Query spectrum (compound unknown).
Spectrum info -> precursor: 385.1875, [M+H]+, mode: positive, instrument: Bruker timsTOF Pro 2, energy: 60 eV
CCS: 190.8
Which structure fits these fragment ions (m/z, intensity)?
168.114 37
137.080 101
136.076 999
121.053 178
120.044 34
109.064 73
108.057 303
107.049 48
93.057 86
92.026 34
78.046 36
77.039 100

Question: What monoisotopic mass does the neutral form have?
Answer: 384.1798
Question: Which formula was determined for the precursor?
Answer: C20H25N4O4+
Question: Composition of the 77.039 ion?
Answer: C6H5+
Question: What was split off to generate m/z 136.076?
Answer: C12H15N3O3
Question: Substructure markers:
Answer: 77.039 = phenyl
Question: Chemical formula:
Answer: C20H24N4O4
Question: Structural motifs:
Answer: amide; lactam; methoxy; benzene ring; piperidine
Question: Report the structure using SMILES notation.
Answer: COc1cccc(N2CC(C(=O)N3CCC(c4nc(C)no4)CC3)CC2=O)c1
